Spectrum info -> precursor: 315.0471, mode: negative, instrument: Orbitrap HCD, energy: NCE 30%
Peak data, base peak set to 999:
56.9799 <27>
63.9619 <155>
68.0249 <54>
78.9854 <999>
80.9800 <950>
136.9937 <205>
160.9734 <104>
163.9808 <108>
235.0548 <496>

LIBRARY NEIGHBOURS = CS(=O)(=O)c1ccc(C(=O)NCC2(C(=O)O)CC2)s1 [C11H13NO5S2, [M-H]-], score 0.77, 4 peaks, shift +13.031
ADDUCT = [M-H]-
NEUTRAL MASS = 316.0551
FORMULA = C12H16N2O4S2
SMILES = CS(=O)(=O)c1cc(C(=O)NCC(=O)N2CCCC2)cs1
NAME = 5-methanesulfonyl-N-[2-oxo-2-(pyrrolidin-1-yl)ethyl]thiophene-3-carboxamide
